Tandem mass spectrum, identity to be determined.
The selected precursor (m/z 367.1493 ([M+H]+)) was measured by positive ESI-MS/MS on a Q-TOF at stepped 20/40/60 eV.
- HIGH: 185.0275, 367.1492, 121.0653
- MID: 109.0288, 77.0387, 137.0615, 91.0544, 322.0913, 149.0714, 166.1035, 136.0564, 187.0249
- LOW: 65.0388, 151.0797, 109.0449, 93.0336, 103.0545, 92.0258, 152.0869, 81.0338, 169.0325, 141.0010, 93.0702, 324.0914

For [M+H]+ the neutral molecule weighs 367.1493 - 1.0073 = 366.1420.
Mass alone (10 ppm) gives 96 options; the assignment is C18H23FN2O3S, error +1.9 ppm, RDBE 8.
Fragment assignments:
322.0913 C16H17FNO3S+, loss of dimethylamine or ethylamine (C2H7N)
185.0275 C8H9O3S+, loss of C10H15FN2
121.0653 C8H9O+, loss of C10H15FN2O2S
91.0544 C7H7+, loss of C11H17FN2O3S; benzyl/tropylium
77.0387 C6H5+, loss of C12H19FN2O3S; phenyl
We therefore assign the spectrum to CCOc1ccc(S(=O)(=O)NCC(c2cccc(F)c2)N(C)C)cc1, a compound of formula C18H23FN2O3S.
